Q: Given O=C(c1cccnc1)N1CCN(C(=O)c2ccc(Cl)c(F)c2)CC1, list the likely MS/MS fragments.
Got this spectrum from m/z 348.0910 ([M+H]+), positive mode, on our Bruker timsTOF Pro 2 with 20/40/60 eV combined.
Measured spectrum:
Product m/z  height  Annotation
156.9861  100  C7H3ClFO+
106.0294  82
348.0920  64  C17H16ClFN3O2+
78.0341  54  C5H4N+
128.9905  24  C6H3ClF+
108.0449  5  C6H6NO+
80.0498  4  C5H6N+
Collision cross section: 183.4
